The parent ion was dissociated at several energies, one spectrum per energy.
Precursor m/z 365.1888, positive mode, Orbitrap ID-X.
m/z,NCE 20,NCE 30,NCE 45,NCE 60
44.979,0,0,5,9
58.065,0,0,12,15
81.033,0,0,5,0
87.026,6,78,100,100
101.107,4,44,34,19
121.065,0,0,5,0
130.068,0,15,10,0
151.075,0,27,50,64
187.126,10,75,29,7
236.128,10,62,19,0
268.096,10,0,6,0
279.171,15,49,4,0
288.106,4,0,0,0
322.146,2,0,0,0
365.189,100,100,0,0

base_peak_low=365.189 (C19H29N2O3S+); base_peak_high=87.026 (C4H7S+)
Question: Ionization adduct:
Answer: [M+H]+
Question: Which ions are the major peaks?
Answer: 279.171 C15H23N2O3+; 236.128 C13H18NO3+; 187.126 C9H19N2S+; 151.075 C9H11O2+; 130.068 C6H12NS+; 101.107 C5H13N2+; 87.026 C4H7S+; 58.065 C3H8N+
Question: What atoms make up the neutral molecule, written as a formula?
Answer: C19H28N2O3S
Question: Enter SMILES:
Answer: COc1ccc(CC(=O)N2CCCN(C3CCSC3)CC2)cc1OC
